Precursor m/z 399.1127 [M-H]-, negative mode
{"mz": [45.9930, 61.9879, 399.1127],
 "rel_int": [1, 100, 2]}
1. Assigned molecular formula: C19H20N4O4S
2. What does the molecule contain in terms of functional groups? amide, lactam, methoxy, thioether, benzene ring
3. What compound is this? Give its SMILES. COc1cccc(CNC(=O)Cn2ncc3c(c2=O)N(C2CC2)C(=O)CS3)c1
4. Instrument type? Orbitrap ID-X
5. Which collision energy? merged NCE 15/20/60
